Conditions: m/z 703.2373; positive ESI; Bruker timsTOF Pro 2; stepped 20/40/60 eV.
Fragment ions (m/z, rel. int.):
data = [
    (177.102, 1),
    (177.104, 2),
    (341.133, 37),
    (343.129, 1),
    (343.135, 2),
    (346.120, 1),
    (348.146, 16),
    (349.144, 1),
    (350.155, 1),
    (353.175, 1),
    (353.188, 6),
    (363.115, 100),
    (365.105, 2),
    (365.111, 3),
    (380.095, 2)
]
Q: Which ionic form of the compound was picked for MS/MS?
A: [2M+Na]+
Q: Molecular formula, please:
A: C19H20N2O2S
Q: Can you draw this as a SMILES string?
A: C(C)(=O)N1CCc2cc(NC(=O)CSc3ccc(C)cc3)ccc21
